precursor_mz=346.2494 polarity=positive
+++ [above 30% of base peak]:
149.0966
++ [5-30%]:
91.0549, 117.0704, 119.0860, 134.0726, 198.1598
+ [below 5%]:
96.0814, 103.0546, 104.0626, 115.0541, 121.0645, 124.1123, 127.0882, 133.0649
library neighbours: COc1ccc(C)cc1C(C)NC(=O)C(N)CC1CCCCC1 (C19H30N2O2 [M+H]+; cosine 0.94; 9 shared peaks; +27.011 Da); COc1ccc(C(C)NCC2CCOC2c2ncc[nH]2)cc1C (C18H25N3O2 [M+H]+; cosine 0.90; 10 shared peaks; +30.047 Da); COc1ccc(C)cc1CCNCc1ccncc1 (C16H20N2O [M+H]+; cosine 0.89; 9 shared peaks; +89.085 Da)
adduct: [M+H]+
candidate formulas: C20H31N3O2 (+1.4 ppm), C10H29F2N9O2 (+2.6 ppm), C13H28FN9O (+5.9 ppm), C15H29F2N7 (-9.1 ppm); 14 CHNOPSFCl formulas within 10 ppm
formula: C20H31N3O2
precursor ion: C20H32N3O2+
fragments: 198.1598 C10H20N3O+, 149.0966 C10H13O+, 134.0726 C7H8N3+, 119.0860 C9H11+, 117.0704 C9H9+, 91.0549 C7H7+
diagnostic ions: 91.0549 = benzyl/tropylium
smiles: COc1ccc(C)cc1C(C)NCC(=O)NC1CCN(C2CC2)CC1
instrument: Bruker timsTOF Pro 2
collision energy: stepped 20/40/60 eV
ccs: 198.2
